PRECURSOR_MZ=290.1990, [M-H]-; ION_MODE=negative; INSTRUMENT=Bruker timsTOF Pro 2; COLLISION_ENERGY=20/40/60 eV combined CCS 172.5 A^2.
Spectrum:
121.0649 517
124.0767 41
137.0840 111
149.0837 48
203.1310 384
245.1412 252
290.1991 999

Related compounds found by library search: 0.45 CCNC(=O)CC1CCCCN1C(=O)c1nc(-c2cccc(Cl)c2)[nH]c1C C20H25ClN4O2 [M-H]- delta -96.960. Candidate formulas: C15H25N5O (+1.3 ppm), C12H26FN5O2 (-2.7 ppm), C14H29NO5 (+5.8 ppm); 6 CHNOPSFCl formulas within 10 ppm. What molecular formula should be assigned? C15H25N5O. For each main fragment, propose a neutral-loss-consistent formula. 245.1412 C13H17N4O-, 203.1310 C11H15N4-, 149.0837 C7H9N4-, 137.0840 C6H9N4-, 124.0767 C7H10NO-, 121.0649 C8H9O-. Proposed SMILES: CCNC(=O)CC1CCCCN1Cc1nc(C2CC2)n[nH]1. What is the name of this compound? 2-{1-[(3-cyclopropyl-1H-1,2,4-triazol-5-yl)methyl]piperidin-2-yl}-N-ethylacetamide.
